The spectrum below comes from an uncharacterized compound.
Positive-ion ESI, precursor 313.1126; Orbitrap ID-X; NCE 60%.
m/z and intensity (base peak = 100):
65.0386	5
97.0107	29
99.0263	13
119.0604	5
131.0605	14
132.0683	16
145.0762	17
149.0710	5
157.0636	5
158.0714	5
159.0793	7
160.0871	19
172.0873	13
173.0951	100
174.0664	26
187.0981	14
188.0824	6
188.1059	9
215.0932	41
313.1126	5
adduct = [M+H]+
formula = C16H16N4OS
smiles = Cn1cc(-c2cc(CNC(=O)Cc3cccs3)ccn2)cn1
